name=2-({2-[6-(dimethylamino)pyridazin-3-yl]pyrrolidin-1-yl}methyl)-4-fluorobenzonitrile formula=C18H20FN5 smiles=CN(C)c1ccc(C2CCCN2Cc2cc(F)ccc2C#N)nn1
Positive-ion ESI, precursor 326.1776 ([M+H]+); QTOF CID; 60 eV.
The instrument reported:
INTENSE: m/z 134.0406
MODERATE: m/z 77.0388 106.0653 107.0294 118.0529 131.0610 132.0685 133.0775 160.0874 161.0949
FAINT: m/z 91.0542 132.0812
Collision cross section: 174.7
